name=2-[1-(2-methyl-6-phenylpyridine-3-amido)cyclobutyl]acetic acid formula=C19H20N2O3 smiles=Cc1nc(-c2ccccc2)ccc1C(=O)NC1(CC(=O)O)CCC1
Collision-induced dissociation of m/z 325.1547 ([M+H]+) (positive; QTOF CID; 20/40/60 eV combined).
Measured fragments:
[
325.156 1000
297.124 29
265.134 22
253.134 32
213.103 91
196.077 499
168.082 392
167.074 114
141.071 126
115.055 33
]
Collision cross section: 182.9
